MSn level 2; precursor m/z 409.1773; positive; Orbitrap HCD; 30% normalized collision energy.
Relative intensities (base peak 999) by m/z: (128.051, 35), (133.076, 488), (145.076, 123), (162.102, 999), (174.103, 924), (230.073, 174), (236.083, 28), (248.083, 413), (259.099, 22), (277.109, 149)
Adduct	[M+H]+
Neutral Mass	408.1710
Precursor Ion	C21H22FN6O2+
Fragments	248.083 C12H11FN3O2+, 230.073 C12H9FN3O+, 174.103 C10H12N3+, 162.102 C9H12N3+, 133.076 C8H9N2+
Formula	C21H21FN6O2
Rdbe	14
Groups	amide; secondary amine; benzene ring; pyridine; imidazole; aryl fluoride
Smiles	Fc1cccnc1CNC(=O)c1coc(CCNCCc2nc3ccccc3[nH]2)n1
